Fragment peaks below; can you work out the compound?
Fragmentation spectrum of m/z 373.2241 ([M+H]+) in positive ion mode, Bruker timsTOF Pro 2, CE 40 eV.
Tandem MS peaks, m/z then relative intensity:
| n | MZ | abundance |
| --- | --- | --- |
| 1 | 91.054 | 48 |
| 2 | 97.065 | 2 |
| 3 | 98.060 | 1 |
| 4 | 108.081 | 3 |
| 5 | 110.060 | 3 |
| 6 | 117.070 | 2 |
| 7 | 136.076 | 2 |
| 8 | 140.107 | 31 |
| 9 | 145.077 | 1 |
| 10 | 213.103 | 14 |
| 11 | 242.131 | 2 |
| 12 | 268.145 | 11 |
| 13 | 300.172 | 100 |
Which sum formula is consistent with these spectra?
C20H28N4O3
Propose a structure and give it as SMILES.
COC1(c2nc(Cc3ccccc3)no2)CCN(C(C)C(=O)N(C)C)CC1
